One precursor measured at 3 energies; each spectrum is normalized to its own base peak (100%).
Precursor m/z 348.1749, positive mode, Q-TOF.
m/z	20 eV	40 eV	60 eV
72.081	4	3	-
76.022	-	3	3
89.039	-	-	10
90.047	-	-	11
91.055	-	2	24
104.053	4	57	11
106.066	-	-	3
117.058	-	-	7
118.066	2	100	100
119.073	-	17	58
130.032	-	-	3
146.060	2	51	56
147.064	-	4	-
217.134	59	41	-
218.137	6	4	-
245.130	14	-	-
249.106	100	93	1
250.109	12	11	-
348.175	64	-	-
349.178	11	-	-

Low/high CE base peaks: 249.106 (C13H17N2OS+) / 118.066 (C8H8N+).
{"adduct": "[M+H]+", "fragments": "249.106 C13H17N2OS+, 245.130 C14H17N2O2+, 217.134 C13H17N2O+, 146.060 C9H8NO+, 119.073 C8H9N+, 118.066 C8H8N+, 104.053 C4H10NS+, 91.055 C7H7+", "formula": "C18H25N3O2S", "smiles": "CN(C(=O)CNc1ccc(CC(=O)N2CCSCC2)cc1)C1CC1"}
